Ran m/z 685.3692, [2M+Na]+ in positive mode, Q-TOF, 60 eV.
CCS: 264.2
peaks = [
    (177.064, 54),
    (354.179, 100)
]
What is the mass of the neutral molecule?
331.1896
What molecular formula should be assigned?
C18H25N3O3
Looking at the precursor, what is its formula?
C36H50N6NaO6+
Exercise: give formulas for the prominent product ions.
354.179 C18H25N3NaO3+; 177.064 C7H10N2NaO2+
double_bond_equivalents:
8
Propose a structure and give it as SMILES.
CC1CN(C(=O)NCC(=O)N2CCCC2)CC(c2ccccc2)O1
Proper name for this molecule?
2-methyl-N-[2-oxo-2-(pyrrolidin-1-yl)ethyl]-6-phenylmorpholine-4-carboxamide
